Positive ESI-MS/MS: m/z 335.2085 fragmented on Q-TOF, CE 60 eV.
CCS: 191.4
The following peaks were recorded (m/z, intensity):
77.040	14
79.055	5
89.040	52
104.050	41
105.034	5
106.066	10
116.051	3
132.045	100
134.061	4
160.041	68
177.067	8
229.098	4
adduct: [M+H]+
precursor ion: C17H27N4O3+
diagnostic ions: 105.034 = benzoyl, 77.040 = phenyl
formula: C17H26N4O3
groups: amide, alcohol, tertiary amine, urea, benzene ring, piperazine
smiles: CC(C)(O)CN1CCN(C(=O)c2ccc(CNC(N)=O)cc2)CC1
name: ({4-[4-(2-hydroxy-2-methylpropyl)piperazine-1-carbonyl]phenyl}methyl)urea
